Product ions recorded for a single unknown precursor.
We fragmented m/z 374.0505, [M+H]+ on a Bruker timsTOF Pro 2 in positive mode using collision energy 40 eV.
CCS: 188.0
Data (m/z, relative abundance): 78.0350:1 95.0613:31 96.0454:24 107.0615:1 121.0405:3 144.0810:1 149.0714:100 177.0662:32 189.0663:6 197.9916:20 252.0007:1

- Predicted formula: C17H16BrN3O2
- Suggested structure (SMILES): Cc1cc(N2CC(C(=O)Nc3ccncc3)CC2=O)ccc1Br
